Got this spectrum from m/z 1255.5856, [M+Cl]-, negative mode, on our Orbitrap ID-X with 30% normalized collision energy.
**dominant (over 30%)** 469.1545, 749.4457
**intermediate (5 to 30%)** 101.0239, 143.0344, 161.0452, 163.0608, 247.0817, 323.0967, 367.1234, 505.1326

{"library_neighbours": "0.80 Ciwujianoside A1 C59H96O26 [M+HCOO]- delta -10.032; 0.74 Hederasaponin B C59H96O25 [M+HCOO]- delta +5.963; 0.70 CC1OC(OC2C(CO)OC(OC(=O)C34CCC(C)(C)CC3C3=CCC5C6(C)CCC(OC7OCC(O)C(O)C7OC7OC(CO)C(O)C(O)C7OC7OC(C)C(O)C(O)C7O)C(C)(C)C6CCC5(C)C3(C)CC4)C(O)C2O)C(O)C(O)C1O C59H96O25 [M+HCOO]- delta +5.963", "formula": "C59H96O26", "precursor_ion": "C59H96ClO26-", "smiles": "C=C(C)C1CCC2(C(=O)OC3OC(COC4OC(CO)C(OC5OC(C)C(O)C(O)C5O)C(O)C4O)C(O)C(O)C3O)CCC3(C)C(CCC4C5(C)CCC(OC6OCC(O)C(O)C6OC6OC(C)C(O)C(O)C6O)C(C)(CO)C5CCC43C)C12", "name": "Anemoside B4"}
